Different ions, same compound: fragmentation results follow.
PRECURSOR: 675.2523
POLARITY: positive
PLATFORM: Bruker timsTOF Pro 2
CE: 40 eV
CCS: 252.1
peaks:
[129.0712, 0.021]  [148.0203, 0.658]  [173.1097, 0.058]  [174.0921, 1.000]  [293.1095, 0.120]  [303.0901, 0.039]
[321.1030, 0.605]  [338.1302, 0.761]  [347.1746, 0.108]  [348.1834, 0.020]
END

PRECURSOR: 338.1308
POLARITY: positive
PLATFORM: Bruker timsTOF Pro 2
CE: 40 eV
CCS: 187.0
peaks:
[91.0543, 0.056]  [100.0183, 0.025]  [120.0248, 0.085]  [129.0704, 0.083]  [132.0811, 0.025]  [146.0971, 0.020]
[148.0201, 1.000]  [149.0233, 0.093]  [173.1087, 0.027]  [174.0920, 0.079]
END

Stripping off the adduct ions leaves 337.1225 from 675.2523 as [2M+H]+, 337.1235 from 338.1308 as [M+H]+.
Formula	C19H16FN3O2
Fragments	from the [M+H]+ precursor, 148.0201 C8H3FNO+, 129.0704 C10H9+, 120.0248 C7H3FN+, 91.0543 C7H7+
Smiles	N#Cc1ccc(F)c(C(=O)NC2CCC(=O)NC2c2ccccc2)c1
Name	rac-5-cyano-2-fluoro-N-[(2R,3S)-6-oxo-2-phenylpiperidin-3-yl]benzamide
